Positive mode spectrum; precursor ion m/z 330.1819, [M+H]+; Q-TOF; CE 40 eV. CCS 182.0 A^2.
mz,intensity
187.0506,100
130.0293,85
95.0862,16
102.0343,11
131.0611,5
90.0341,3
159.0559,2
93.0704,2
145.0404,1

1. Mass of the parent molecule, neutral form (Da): 329.1739
2. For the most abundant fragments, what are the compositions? 187.0506 C10H7N2O2+, 131.0611 C8H7N2+, 130.0293 C8H4NO+, 102.0343 C7H4N+, 95.0862 C7H11+
3. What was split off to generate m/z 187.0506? C8H17NO
4. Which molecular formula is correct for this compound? C18H23N3O3
5. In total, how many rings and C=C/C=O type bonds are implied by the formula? 9
6. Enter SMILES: n1c(C)noc1-c1ccccc1C(=O)NC1CC(C)(OC)C1(C)C
